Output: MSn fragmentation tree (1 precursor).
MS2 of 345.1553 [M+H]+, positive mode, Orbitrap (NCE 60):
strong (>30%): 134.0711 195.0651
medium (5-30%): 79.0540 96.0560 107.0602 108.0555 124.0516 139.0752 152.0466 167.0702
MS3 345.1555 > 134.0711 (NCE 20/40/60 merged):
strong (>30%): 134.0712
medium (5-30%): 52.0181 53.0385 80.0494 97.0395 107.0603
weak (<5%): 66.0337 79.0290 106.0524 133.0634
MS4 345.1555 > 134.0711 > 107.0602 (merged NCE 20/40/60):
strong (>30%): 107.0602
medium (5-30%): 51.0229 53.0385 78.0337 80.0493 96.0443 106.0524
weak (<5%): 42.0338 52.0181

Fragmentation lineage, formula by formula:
C17H21N4O4+ -(C10H13NO4)-> C7H8N3+ -(CHN)-> C6H7N2+
Formula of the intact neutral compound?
C17H20N4O4
Assigned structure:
COc1cc(C(=O)NC2CN(c3cnccn3)C2)cc(OC)c1OC
